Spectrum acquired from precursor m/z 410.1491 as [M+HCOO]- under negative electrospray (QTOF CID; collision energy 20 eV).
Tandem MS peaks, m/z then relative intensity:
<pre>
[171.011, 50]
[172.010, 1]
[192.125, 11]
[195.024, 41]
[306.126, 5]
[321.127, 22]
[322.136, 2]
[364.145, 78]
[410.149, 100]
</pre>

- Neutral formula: C16H23N5O3S
- Write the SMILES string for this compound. CCC1(CO)CCCN1Cc1nnnn1-c1ccc(S(C)(=O)=O)cc1
- Name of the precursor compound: (2-ethyl-1-{[1-(4-methanesulfonylphenyl)-1H-1,2,3,4-tetrazol-5-yl]methyl}pyrrolidin-2-yl)methanol
